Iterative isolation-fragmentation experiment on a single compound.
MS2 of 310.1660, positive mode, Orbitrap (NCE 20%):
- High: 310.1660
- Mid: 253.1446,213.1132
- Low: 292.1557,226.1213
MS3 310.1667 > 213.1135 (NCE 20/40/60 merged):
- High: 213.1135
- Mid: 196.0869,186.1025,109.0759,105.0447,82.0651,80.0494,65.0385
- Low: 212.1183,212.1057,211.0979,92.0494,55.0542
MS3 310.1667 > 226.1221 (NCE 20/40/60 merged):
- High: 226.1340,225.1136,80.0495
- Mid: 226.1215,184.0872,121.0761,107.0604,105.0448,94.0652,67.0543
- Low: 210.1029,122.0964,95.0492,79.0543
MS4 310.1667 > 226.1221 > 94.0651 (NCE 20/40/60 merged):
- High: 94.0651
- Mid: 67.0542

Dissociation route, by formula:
C17H20N5O+ -(C5H7NO)-> C12H13N4+
State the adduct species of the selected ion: [M+H]+. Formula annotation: C17H19N5O. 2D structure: CC1=NOC(CNc2nc(-c3cccnc3)nc3c2CCC3)C1.
